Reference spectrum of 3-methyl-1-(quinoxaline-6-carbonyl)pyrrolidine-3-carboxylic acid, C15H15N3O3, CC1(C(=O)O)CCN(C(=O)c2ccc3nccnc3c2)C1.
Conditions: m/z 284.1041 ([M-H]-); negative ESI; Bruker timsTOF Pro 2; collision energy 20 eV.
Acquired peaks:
129.046=0.213
172.052=0.044
185.059=0.125
240.114=1.000
284.105=0.556
